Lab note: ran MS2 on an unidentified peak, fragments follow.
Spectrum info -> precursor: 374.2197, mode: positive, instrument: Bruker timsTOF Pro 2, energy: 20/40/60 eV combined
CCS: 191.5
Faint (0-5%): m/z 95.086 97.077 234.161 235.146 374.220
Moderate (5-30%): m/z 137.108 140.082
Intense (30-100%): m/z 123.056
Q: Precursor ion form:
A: [M+H]+
Q: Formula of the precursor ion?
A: C19H28N5O3+
Q: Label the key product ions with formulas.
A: 140.082 C6H10N3O+; 137.108 C8H13N2+; 123.056 C6H7N2O+
Q: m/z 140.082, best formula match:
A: C6H10N3O+
Q: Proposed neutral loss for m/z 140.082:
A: C13H18N2O2
Q: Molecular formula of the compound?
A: C19H27N5O3
Q: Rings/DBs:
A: 9
Q: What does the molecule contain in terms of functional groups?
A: amide; pyrazole
Q: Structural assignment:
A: Cc1c(C(=O)NC2(c3noc(C4CCOC4)n3)CCCCCC2)cnn1C
